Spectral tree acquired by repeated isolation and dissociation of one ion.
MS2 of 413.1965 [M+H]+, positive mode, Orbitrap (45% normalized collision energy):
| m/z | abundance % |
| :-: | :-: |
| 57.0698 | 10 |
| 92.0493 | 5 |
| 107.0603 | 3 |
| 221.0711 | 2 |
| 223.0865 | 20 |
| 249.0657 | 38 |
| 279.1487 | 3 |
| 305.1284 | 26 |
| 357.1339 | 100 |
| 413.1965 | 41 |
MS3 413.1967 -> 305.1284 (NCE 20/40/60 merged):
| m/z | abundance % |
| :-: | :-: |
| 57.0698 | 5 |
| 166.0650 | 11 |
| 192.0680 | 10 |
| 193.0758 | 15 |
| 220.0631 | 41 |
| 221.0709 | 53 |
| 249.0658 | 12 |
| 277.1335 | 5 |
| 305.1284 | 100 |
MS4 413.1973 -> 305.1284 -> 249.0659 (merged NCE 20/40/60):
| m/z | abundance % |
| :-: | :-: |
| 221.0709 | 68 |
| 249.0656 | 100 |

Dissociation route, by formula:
C25H25N4O2+ -(C6H8N2)-> C19H17N2O2+ -(C4H8)-> C15H9N2O2+
Give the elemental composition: C25H24N4O2
Any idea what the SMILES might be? CC(C)Cn1c(=O)c(-c2ccc(C(=O)NCc3ccncc3)cc2)nc2ccccc21
Compound: 4-[4-(2-METHYLPROPYL)-3-OXO-3,4-DIHYDROQUINOXALIN-2-YL]-N-[(PYRIDIN-4-YL)METHYL]BENZAMIDE
